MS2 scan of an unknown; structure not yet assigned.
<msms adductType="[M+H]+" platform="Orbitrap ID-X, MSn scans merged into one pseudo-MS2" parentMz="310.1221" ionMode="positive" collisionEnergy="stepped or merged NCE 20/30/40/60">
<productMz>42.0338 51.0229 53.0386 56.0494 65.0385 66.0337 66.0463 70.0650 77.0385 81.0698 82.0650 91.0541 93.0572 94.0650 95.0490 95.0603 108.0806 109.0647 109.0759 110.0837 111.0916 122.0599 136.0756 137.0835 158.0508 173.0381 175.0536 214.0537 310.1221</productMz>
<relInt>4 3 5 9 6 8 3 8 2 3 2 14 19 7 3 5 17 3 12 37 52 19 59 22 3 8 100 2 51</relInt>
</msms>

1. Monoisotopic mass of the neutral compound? 309.1147
2. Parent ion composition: C14H20N3O3S+
3. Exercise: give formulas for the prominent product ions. 175.0536 C6H11N2O2S+; 137.0835 C8H11NO+; 136.0756 C8H10NO+; 111.0916 C6H11N2+; 110.0837 C6H10N2+
4. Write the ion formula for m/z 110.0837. C6H10N2+
5. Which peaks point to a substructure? 91.0541 = benzyl/tropylium
6. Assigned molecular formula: C14H19N3O3S
7. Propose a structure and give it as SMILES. CCc1ccc(O)c(NS(=O)(=O)c2c(C)nn(C)c2C)c1
